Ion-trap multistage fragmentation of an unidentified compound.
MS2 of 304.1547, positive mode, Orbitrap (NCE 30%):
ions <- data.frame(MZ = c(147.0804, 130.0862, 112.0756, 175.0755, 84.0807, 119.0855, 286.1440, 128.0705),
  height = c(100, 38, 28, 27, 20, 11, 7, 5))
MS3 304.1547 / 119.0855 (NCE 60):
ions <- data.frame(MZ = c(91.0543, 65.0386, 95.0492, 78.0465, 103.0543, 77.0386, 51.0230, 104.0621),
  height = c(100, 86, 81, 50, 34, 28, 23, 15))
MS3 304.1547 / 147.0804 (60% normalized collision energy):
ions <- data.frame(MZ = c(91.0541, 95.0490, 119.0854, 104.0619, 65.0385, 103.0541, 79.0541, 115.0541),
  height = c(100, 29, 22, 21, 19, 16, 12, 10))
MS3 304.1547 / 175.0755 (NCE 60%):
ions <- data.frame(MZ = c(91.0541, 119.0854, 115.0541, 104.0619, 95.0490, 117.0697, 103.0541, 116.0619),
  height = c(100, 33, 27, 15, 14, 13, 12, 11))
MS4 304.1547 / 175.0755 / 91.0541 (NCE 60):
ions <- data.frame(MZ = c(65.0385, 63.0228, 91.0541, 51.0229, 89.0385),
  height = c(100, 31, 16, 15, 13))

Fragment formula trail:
C17H22NO4+, minus C8H11NO4 gives C9H11+
C17H22NO4+, minus C7H11NO3 gives C10H11O+
C17H22NO4+, minus C6H11NO2 gives C11H11O2+, minus C4H4O2 gives C7H7+
- Which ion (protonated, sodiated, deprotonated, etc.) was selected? [M+H]+
- Molecular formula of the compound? C17H21NO4
- Structure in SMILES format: Cc1cc2c(cc1C)OC(C(=O)N1CCCC(C(=O)O)C1)C2
